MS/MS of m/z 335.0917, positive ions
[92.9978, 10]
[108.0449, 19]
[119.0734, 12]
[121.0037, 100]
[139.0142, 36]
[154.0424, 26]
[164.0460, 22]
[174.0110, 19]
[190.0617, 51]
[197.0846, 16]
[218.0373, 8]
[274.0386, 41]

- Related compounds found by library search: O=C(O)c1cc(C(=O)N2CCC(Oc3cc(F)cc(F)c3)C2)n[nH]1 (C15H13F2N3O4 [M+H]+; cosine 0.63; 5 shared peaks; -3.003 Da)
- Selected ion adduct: [M+H]+
- Theoretical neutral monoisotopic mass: 334.0833
- Anyone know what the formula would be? C15H15ClN4O3
- Label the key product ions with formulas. 274.0386 C13H9ClN3O2+, 197.0846 C10H14ClN2+, 190.0617 C9H8N3O2+, 164.0460 C7H6N3O2+, 154.0424 C8H9ClN+, 139.0142 C5H3N2O3+, 121.0037 C5HN2O2+, 119.0734 C8H9N+
- Connectivity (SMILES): O=C(O)c1cc(C(=O)N2CCN(c3cccc(Cl)c3)CC2)n[nH]1
- Instrument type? Bruker timsTOF Pro 2
- CE: 40 eV
- CCS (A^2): 184.0
